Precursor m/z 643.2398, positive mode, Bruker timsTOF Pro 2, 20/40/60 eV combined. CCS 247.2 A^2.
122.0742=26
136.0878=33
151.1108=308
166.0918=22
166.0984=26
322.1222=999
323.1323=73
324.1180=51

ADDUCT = [2M+H]+
FORMULA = C15H19N3O3S
FRAGMENTS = 322.1222 C15H20N3O3S+; 136.0878 C7H10N3+
GROUPS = sulfone, methoxy, benzene ring
SMILES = COc1cccc(S(=O)(=O)Cc2nnc(C3CCC3)n2C)c1
